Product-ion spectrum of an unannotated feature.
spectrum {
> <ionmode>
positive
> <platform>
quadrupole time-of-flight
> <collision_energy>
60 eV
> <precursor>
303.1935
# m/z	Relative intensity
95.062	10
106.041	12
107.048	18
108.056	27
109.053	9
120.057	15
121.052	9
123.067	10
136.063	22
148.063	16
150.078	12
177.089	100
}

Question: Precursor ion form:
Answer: [M+H]+
Question: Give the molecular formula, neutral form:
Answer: C15H22N6O
Question: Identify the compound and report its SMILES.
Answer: COCCn1c(-c2ccnn2C)nnc1N1CCC=C(C)C1
